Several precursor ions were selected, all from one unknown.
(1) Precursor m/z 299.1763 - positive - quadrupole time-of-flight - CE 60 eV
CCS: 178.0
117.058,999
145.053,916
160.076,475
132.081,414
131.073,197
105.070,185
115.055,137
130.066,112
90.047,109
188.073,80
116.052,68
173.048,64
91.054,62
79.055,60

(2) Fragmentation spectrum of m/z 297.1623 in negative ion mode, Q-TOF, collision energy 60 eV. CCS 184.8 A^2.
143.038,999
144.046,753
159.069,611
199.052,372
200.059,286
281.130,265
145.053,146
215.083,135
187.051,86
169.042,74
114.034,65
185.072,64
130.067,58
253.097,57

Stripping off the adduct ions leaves 298.1690 from 299.1763 as [M+H]+; 298.1696 from 297.1623 as [M-H]-.
- Best-fit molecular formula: C18H22N2O2
- Which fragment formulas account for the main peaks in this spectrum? from the [M-H]- precursor, 200.059 C11H8N2O2-, 199.052 C11H7N2O2-, 159.069 C10H9NO-, 144.046 C9H6NO-, 143.038 C9H5NO-
- Name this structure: N-({[1,1'-bi(cyclopropane)]-1-yl}methyl)-3,3-dimethyl-2-oxo-2,3-dihydro-1H-indole-6-carboxamide
- What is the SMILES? CC1(C)C(=O)Nc2cc(C(=O)NCC3(C4CC4)CC3)ccc21
